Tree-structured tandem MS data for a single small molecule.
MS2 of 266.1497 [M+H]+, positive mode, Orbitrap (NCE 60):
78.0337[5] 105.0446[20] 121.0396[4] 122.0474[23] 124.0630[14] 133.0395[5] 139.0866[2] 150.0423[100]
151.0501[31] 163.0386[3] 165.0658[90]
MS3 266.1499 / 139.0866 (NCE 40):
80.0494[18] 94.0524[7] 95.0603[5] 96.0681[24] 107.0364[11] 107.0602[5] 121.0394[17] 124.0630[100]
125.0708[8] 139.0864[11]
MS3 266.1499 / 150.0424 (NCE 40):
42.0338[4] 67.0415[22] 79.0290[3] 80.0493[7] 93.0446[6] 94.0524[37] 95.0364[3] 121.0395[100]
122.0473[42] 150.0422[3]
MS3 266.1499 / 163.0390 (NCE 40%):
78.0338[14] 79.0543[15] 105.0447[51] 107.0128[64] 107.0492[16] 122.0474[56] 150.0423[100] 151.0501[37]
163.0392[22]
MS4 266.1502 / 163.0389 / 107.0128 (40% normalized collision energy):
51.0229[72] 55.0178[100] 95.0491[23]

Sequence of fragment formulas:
C13H20N3O3+, minus C6H9NO2 gives C7H11N2O+
C13H20N3O3+, minus C6H14NO gives C7H6N2O2+
Formula	C13H19N3O3
Smiles	COc1ccc(NC(=O)NCC2CCCO2)c(C)n1
Name	1-(6-methoxy-2-methylpyridin-3-yl)-3-[(oxolan-2-yl)methyl]urea
